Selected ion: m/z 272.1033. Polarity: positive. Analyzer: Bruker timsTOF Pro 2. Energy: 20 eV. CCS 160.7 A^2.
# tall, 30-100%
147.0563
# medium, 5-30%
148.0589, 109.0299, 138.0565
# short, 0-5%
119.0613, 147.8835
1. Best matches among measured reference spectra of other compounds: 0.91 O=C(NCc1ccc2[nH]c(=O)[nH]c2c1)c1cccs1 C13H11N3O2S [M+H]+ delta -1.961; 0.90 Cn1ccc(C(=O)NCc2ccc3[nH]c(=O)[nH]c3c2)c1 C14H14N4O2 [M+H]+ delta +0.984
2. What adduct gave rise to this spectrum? [M+H]+
3. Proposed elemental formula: C14H13N3O3
4. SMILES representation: Cc1ccoc1C(=O)NCc1ccc2[nH]c(=O)[nH]c2c1
